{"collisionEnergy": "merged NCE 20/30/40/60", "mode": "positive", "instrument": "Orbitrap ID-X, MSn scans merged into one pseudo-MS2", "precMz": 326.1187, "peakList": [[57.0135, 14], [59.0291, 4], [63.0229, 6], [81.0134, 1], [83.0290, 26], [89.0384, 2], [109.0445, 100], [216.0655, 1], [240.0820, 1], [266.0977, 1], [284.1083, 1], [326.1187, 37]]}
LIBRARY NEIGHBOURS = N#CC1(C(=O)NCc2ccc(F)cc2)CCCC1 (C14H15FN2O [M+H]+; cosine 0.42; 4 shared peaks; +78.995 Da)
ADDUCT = [M+H]+
FORMULA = C19H16FNO3
DIAGNOSTIC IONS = 109.0445 = fluorobenzyl
GROUPS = ester, methoxy, benzene ring, pyridine, aryl fluoride
SMILES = COC(=O)c1cc(OCc2ccccc2F)c2cc(C)ccc2n1
